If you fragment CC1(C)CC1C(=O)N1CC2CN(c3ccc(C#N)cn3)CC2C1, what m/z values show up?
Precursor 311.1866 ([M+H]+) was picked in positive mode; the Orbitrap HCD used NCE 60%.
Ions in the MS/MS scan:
- 41.0384	22% C3H5+
- 42.0336	4% C2H4N+
- 43.0176	12% C2H3O+
- 44.0493	14% C2H6N+
- 55.0175	10% C3H3O+
- 67.0538	6% C5H7+
- 69.0694	46% C5H9+
- 79.0537	16% C6H7+
- 80.0490	6% C5H6N+
- 94.0646	3% C6H8N+
- 96.0803	9% C6H10N+
- 97.0643	100% C6H9O+
- 131.0599	4% C8H7N2+
- 132.0551	5% C7H6N3+
- 146.0709	8% C8H8N3+
- 215.1292	42% C12H15N4+
